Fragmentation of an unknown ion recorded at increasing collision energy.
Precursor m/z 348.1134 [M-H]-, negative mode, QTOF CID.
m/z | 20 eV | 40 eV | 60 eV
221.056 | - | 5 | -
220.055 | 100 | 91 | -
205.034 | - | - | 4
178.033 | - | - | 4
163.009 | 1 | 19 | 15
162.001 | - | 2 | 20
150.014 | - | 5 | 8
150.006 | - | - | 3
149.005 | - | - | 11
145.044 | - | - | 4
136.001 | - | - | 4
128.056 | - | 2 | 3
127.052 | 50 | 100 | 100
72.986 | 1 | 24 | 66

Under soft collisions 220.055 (C10H10N3OS-) leads; under hard collisions 127.052 (C5H7N2O2-) leads.
{"formula": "C15H19N5O3S", "smiles": "CCNC(=O)CNC(=O)Nc1nnc(Cc2ccc(OC)cc2)s1"}
